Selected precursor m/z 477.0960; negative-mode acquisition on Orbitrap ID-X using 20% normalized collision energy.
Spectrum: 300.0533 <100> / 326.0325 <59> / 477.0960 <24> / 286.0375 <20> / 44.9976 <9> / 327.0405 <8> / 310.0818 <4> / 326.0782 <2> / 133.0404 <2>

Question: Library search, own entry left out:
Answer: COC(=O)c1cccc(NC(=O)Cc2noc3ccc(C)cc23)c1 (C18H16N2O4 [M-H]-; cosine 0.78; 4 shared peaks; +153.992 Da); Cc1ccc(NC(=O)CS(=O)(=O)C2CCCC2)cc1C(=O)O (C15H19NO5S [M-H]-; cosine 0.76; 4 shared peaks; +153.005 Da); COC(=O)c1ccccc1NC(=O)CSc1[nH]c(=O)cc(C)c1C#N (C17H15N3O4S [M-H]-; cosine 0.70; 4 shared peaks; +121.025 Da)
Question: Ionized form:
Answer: [M-H]-
Question: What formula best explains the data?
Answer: C24H19ClN4O5
Question: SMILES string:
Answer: O=C(Cn1c(=O)n(Cc2ccc(Cl)cc2)c(=O)c2ncccc21)Nc1ccc2c(c1)OCCO2
